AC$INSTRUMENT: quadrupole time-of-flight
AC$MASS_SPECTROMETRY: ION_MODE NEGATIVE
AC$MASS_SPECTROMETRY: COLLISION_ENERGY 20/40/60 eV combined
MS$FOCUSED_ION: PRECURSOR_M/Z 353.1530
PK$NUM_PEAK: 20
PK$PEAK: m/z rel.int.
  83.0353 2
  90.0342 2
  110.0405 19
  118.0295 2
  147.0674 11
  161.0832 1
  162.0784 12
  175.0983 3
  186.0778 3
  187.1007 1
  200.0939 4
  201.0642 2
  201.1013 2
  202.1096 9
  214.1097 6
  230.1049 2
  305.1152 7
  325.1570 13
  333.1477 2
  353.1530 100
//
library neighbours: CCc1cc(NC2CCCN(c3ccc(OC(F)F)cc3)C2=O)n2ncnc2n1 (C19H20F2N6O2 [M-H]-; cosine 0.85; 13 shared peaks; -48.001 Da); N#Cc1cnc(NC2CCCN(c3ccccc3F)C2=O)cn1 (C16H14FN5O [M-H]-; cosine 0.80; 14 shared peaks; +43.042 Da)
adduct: [M-H]-
neutral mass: 354.1604
candidate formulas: C18H19FN6O (-0.5 ppm), C12H24ClF5N4 (-1.9 ppm), C20H23ClN4 (-2.4 ppm), C17H24ClFN4O (-5.6 ppm), C22H23FO3 (-8.0 ppm); 60 CHNOPSFCl formulas within 10 ppm
formula: C18H19FN6O
fragments: 325.1570 C17H18FN6-; 202.1096 C10H12N5-; 162.0784 C7H8N5-; 147.0674 C7H7N4-; 110.0405 C6H5FN-
neutral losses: CO (carbon monoxide) to 325.1570
smiles: c1(F)ccccc1N1CCCC(Nc2cc(CC)nc3ncnn23)C1=O
